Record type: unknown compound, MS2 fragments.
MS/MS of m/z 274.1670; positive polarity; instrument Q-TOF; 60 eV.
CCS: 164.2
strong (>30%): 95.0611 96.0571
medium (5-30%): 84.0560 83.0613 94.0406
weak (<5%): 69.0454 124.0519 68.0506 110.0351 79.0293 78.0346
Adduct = [M+H]+
Formula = C14H19N5O
Smiles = Cc1cnn(CC(=O)Nc2ccnn2C2CCCC2)c1
